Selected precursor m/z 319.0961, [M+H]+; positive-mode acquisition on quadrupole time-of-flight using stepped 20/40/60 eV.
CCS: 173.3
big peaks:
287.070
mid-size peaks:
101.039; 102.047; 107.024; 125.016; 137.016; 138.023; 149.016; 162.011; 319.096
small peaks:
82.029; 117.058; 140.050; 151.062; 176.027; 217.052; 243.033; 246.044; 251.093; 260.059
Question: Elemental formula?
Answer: C15H15ClN4O2
Question: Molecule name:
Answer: N-[2-(4-chlorophenyl)-2-methoxyethyl]-3-methyl-[1,2]oxazolo[5,4-d]pyrimidin-4-amine
Question: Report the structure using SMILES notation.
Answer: COC(CNc1ncnc2onc(C)c12)c1ccc(Cl)cc1
